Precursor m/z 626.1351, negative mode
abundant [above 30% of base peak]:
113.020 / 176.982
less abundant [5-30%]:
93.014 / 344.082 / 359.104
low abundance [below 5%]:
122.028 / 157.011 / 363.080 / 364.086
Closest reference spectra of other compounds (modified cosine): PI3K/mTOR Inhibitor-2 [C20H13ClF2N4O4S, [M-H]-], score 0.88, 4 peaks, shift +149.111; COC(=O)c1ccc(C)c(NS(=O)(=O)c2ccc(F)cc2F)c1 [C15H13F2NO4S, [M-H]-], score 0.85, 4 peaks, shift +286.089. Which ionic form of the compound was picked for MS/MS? [M-H]-. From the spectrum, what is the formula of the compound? C29H27F2N5O5S2. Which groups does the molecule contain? methoxy; tertiary amine; sulfonamide; benzene ring; pyridine; piperazine; aryl fluoride. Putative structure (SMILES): COc1ncc(-c2ccc3nccc(C#CCN4CCN(S(C)(=O)=O)CC4)c3c2)cc1NS(=O)(=O)c1ccc(F)cc1F. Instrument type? Orbitrap ID-X. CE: NCE 60.
